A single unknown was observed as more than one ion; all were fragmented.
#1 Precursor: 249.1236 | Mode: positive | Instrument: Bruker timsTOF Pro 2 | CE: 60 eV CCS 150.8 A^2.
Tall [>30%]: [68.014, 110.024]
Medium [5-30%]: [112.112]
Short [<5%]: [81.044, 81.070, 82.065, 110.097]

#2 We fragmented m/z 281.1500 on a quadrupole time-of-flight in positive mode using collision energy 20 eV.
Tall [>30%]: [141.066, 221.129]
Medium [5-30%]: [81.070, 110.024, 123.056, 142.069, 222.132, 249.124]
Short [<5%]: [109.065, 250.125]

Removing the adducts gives 280.1425 from 249.1236 as [M+H-CH3OH]+, 280.1427 from 281.1500 as [M+H]+.
Formula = C14H20N2O4
Fragments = from the [M+H-CH3OH]+ precursor, 112.112 C7H14N+, 110.097 C7H12N+, 110.024 C5H4NO2+, 68.014 C3H2NO+
Smiles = COC(=O)C1(N(C)C(=O)c2ncoc2C)CCCCC1
